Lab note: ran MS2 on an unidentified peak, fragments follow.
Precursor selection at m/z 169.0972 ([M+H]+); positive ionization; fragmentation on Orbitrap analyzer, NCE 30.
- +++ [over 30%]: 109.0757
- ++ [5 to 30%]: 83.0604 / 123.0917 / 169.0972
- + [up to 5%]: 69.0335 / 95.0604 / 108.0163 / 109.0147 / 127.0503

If [M+H]+ is correct, the neutral compound is 169.0972 - 1.0073 = 168.0899 Da.
No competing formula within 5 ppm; C8H12N2O2 fits at +0.3 ppm with RDBE 4.
Formulas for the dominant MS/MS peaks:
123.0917 C7H11N2+, loss of formic acid (or H2O + CO) (CH2O2)
109.0757 C6H9N2+, loss of acetic acid (C2H4O2)
83.0604 C4H7N2+, loss of C4H6O2
Cleaved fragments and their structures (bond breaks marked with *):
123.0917 *CCc1c(C)n[nH]c1C
109.0757 *Cc1c(C)n[nH]c1C
The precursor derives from 3-(3,5-dimethyl-1H-pyrazol-4-yl)propanoic acid (C8H12N2O2), SMILES Cc1n[nH]c(C)c1CCC(=O)O.
